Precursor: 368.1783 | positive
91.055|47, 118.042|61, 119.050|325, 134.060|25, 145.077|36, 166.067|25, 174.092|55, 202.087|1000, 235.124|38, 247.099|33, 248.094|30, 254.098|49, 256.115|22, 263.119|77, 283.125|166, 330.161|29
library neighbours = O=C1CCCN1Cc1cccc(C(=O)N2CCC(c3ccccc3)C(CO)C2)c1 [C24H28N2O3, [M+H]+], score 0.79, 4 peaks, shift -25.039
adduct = [M+H]+
neutral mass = 367.1696
formula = C21H22FN3O2
fragments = 283.125 C17H16FN2O+; 202.087 C12H12NO2+; 119.050 C8H7O+
smiles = O=C(Nc1ccc2c(c1F)CCNC2)c1ccc(CN2CCCC2=O)cc1
instrument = Bruker timsTOF Pro 2
collision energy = 40 eV
ccs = 181.2
